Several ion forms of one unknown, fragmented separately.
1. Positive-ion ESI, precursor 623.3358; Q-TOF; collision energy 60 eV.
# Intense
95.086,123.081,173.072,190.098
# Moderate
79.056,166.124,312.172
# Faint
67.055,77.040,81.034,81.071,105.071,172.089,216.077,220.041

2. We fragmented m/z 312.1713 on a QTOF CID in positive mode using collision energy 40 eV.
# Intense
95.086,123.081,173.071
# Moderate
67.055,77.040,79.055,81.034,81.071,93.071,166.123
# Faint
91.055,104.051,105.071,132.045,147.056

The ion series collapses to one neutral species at 311.1643 from 623.3358 as [2M+H]+, 311.1640 from 312.1713 as [M+H]+.
formula: C18H21N3O2
fragments: from the [2M+H]+ precursor, 190.098 C10H12N3O+, 173.072 C10H9N2O+, 123.081 C8H11O+, 95.086 C7H11+, 79.056 C6H7+
smiles: O=C(NCCn1ncc2ccccc2c1=O)C1C2CCCCC21
